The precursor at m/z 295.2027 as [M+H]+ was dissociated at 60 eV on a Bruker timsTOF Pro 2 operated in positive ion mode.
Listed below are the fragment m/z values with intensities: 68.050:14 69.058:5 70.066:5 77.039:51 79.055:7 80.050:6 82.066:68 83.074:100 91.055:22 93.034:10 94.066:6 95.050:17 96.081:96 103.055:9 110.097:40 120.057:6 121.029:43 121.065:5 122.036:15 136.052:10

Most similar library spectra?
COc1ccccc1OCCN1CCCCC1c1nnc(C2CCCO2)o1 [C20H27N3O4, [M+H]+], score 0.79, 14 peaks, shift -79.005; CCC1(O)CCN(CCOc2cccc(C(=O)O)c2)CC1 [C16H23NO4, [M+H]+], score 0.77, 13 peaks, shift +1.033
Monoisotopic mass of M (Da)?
294.1943
Candidate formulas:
C9H26N8OS (+1.3 ppm), C16H26N2O3 (+3.7 ppm), C11H24F2N6O (-8.6 ppm); 15 CHNOPSFCl formulas within 10 ppm
Elemental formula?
C16H26N2O3
Any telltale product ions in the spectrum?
77.039 = phenyl
Count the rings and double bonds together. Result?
5
Report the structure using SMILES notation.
COc1ccccc1OCCN1CCCC(NCCO)C1
